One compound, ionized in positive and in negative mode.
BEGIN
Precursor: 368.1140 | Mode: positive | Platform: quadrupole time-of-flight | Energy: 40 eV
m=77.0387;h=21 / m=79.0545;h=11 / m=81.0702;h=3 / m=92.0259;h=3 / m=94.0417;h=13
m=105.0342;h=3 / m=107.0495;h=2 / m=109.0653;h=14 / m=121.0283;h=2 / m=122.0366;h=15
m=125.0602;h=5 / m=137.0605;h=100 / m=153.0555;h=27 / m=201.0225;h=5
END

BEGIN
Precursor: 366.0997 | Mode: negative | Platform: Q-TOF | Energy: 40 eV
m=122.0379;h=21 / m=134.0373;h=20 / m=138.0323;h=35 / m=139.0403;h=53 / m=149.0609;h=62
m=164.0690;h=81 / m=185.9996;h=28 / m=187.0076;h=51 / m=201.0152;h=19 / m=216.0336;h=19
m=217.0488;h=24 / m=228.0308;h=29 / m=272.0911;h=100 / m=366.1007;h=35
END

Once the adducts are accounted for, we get 367.1067 from 368.1140 as [M+H]+, 367.1070 from 366.0997 as [M-H]-.
FORMULA	C15H20F3NO4S
FRAGMENTS	from the [M+H]+ precursor, 122.0366 C7H6O2+, 109.0653 C7H9O+, 94.0417 C6H6O+, 79.0545 C6H7+, 77.0387 C6H5+
SMILES	COc1ccc(S(=O)(=O)NC2CCCC(C(F)(F)F)C2)cc1OC
